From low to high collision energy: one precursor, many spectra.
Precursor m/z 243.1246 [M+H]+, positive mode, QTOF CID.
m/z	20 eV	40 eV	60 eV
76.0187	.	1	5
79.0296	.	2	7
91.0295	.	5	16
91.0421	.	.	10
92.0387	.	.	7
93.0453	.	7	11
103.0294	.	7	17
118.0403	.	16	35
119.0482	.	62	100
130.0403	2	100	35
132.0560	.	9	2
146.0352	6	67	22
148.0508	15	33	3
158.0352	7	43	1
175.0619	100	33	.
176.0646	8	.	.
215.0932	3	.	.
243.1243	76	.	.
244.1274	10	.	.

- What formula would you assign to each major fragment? 175.0619 C8H7N4O+; 158.0352 C8H4N3O+; 148.0508 C7H6N3O+; 146.0352 C7H4N3O+; 130.0403 C7H4N3+; 118.0403 C6H4N3+; 103.0294 C6H3N2+
- So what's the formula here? C13H14N4O
- Structure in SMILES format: O=C(c1cnn2ccncc12)N1CCC12CCC2
- Compound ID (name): 1-{pyrazolo[1,5-a]pyrazine-3-carbonyl}-1-azaspiro[3.3]heptane
